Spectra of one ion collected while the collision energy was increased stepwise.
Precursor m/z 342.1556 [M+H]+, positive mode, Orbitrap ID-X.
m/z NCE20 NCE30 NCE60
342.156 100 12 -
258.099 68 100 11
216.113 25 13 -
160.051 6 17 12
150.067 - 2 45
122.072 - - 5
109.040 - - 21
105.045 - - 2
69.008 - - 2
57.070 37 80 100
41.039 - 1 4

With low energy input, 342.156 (C17H20N5O3+) is the prominent product ion; with high energy input, 57.070 (C4H9+) is.
Question: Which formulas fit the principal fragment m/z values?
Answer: 258.099 C12H12N5O2+; 216.113 C12H14N3O+; 160.051 C8H6N3O+; 150.067 C7H8N3O+; 109.040 C5H5N2O+; 57.070 C4H9+
Question: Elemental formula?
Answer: C17H19N5O3
Question: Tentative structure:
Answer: c1(NC(=O)C(C)(C)C)cc(-c2ccco2)nn1-c1nc(=O)cc(C)[nH]1
Question: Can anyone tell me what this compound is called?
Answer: N-(3-(furan-2-yl)-1-(4-methyl-6-oxo-1,6-dihydropyrimidin-2-yl)-1H-pyrazol-5-yl)pivalamide
